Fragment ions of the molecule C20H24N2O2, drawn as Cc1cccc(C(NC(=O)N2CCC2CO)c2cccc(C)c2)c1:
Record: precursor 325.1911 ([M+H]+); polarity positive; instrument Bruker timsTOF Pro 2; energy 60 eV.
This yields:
strong (>30%): 165.0706 180.0938
medium (5-30%): 179.0861 178.0780
weak (<5%): 155.0863 167.0826 193.1013
CCS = 186.1
